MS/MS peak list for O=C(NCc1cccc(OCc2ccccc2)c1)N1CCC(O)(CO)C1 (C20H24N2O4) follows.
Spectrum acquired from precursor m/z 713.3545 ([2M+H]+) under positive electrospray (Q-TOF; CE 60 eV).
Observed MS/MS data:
intense: 82.0654 [C5H8N+], 100.0764 [C5H10NO+], 118.0870 [C5H12NO2+], 197.0967 [C14H13O+], 357.1808 [C20H25N2O4+]. moderate: 70.0647 [C4H8N+], 91.0549 [C7H7+], 116.0713 [C5H10NO2+], 144.0666 [C6H10NO3+], 208.1342. faint: 86.0240 [C3H4NO2+], 126.0551 [C6H8NO2+], 169.0989, 179.0836 [C14H11+], 190.1219.
